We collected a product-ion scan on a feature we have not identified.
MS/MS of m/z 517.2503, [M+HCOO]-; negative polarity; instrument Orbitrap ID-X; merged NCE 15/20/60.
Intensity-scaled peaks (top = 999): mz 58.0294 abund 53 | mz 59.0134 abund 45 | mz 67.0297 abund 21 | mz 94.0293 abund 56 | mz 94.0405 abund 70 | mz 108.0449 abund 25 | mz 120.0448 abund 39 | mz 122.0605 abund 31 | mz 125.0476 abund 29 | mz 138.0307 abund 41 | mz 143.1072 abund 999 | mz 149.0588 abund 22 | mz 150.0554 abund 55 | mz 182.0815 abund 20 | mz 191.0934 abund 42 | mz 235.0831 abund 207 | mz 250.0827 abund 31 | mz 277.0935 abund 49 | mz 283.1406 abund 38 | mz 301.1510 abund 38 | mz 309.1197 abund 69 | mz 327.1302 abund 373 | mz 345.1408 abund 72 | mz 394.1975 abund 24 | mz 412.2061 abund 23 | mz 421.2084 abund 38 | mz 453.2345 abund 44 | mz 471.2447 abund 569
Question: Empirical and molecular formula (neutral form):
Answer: C21H36N4O8
Question: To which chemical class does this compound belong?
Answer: Fatty Acyls / Fatty acid esters
Question: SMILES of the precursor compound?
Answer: CCCCCCCC(=O)OCC(O)C(OC)C1OC(C(=O)O)=CC(N=C(N)N)C1NC(C)=O
Question: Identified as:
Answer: Laninamivir octanoate
